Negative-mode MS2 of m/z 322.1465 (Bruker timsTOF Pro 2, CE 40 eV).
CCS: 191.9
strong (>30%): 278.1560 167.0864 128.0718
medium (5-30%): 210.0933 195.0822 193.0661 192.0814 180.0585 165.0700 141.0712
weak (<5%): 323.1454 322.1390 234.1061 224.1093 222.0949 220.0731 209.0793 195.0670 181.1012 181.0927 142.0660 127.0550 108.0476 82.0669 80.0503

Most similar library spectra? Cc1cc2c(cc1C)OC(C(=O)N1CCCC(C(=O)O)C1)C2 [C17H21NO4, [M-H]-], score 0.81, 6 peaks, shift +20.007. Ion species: [M-H]-. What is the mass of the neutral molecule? 323.1521. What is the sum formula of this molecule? C20H21NO3. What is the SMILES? O=C(O)C1CCCN(C(=O)C2CC2c2ccc3ccccc3c2)C1.
